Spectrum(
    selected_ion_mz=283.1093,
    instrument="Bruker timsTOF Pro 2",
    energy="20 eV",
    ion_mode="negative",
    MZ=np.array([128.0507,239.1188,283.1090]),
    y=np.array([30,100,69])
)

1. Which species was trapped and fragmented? [M-H]-
2. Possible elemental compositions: C11H19F3N2OS (-1.6 ppm), C16H16N2O3 (+1.7 ppm), C13H20ClF3O (+3.9 ppm), C11H17ClN6O (+4.7 ppm), C16H16F4 (-7.9 ppm); 31 CHNOPSFCl formulas within 10 ppm
3. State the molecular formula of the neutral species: C16H16N2O3
4. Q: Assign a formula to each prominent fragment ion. 239.1188 C15H15N2O-; 128.0507 C9H6N-
5. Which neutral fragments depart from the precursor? CO2 (carbon dioxide) to 239.1188
6. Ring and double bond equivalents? 10
7. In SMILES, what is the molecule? c1cc2ncccc2cc1C(=O)NC1(C(=O)O)CCCC1
